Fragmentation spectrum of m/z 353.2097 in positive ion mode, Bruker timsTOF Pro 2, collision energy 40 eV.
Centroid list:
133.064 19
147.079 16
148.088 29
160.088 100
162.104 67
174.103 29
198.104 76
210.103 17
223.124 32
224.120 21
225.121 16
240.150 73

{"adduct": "[M+H]+", "formula": "C19H24N6O", "rdbe": "11", "groups": "methoxy, nitrile, pyridine, pyrrolidine", "smiles": "[nH]1nc(COC)nc1C1CN(c2nc(C)cc(C)c2C#N)CC1C1CC1"}
